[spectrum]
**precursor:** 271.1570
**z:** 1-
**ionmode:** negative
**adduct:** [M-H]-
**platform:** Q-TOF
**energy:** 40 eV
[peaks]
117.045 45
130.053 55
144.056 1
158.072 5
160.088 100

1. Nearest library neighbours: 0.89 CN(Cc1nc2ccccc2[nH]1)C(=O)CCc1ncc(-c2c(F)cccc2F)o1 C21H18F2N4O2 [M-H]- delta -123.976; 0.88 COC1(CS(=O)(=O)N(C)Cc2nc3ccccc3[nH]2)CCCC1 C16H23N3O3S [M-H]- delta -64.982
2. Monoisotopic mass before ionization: 272.1637
3. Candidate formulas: C15H20N4O (+2.1 ppm), C12H21FN4O2 (-2.1 ppm), C9H22F2N4O3 (-6.3 ppm), C10H20F4N4 (+6.9 ppm), C8H17FN10 (+7.7 ppm); 10 CHNOPSFCl formulas within 10 ppm
4. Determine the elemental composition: C15H20N4O
5. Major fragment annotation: 160.088 C9H10N3-, 130.053 C8H6N2-, 117.045 C7H5N2-
6. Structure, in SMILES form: CN(Cc1nc2ccccc2[nH]1)C(=O)NC1CCCC1
